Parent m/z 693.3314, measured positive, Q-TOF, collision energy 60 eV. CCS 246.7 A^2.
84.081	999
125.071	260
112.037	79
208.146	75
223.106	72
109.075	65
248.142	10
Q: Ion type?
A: [2M+H]+
Q: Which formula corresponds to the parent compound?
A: C15H21F3N4O2
Q: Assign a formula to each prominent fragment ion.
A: 125.071 C6H9N2O+, 112.037 C3H5F3N+, 84.081 C5H10N+
Q: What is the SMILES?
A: O=C(CNCC(F)(F)F)N1CCCCC1c1nnc(C2CCC2)o1
